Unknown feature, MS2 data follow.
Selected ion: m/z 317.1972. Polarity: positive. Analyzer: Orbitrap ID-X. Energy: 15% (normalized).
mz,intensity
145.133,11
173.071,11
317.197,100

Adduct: [M+H]+
Formula: C17H24N4O2
Groups: amide; tertiary amine; benzene ring; morpholine; imidazole
Smiles: Cc1nc2ccccc2n1CC(=O)NCCCN1CCOCC1
